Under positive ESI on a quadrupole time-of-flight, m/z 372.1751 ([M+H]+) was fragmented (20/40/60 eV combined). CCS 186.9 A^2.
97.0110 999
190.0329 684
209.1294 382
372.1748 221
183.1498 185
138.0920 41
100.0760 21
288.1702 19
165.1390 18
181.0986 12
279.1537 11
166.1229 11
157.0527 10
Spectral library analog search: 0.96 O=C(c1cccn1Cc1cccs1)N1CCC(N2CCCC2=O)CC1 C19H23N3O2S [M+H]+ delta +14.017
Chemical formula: C20H25N3O2S
Interpreted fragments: 209.1294 C11H17N2O2+, 190.0329 C10H8NOS+, 97.0110 C5H5S+
Detected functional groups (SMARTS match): amide; lactam; piperidine; thiophene
Propose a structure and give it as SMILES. C1CCCC(=O)N1C1CCN(C(=O)c2cccn2Cc2cccs2)CC1
